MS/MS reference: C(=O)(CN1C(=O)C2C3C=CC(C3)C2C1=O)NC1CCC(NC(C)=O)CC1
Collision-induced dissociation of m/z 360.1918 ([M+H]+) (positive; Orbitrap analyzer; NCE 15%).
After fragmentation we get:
tall (over 30%): 140.1068 [C8H14NO+] / 294.1450 [C14H20N3O4+] / 360.1916 [C19H26N3O4+]
medium (5 to 30%): 301.1550 [C17H21N2O3+]
short (up to 5%): 60.0442 [C2H6NO+] / 157.1333 [C8H17N2O+] / 204.0656 [C11H10NO3+] / 221.0921 [C11H13N2O3+] / 235.1076 [C12H15N2O3+]
